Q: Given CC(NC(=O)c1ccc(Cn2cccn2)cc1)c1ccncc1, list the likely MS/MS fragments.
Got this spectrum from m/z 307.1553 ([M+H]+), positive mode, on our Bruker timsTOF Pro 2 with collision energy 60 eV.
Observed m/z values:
LARGE: 90.0469, 91.0547, 106.0657. MEDIUM: 77.0387, 79.0295, 79.0547, 80.0498, 89.0390, 104.0495, 105.0344, 118.0421, 121.0767, 130.0662, 156.0685, 157.0761, 180.0816. SMALL: 94.0658, 103.0548.
CCS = 186.7
